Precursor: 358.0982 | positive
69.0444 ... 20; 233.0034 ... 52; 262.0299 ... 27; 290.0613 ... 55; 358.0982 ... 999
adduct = [M+H]+
candidate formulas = C13H22ClF2N3S2 (-0.7 ppm), C8H19F3N3O7P (-1.0 ppm), C15H20ClN3O3S (-1.3 ppm), C16H21ClNO4P (+3.5 ppm), C8H16F5N5O3S (+4.3 ppm); 51 CHNOPSFCl formulas within 5 ppm
formula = C15H20ClN3O3S
fragments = 290.0613 C12H17ClNO3S+, 233.0034 C9H10ClO3S+
smiles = n1ccn(CCCNS(=O)(=O)c2ccc(Cl)c(OCCC)c2)c1
instrument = Orbitrap ID-X
collision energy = 20% (normalized)
